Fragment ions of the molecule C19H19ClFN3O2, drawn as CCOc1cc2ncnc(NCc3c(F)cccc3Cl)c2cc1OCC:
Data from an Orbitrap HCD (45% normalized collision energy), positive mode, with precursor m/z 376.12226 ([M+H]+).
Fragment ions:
{143.00571=100% <C7H5ClF+>, 171.11269=20%, 292.06482=26% <C14H12ClFN3O+>, 319.05194=18% <C15H11ClFN3O2+>, 320.05975=87% <C15H12ClFN3O2+>, 332.05957=21% <C16H12ClFN3O2+>, 348.09070=62% <C17H16ClFN3O2+>, 376.12244=21% <C19H20ClFN3O2+>}
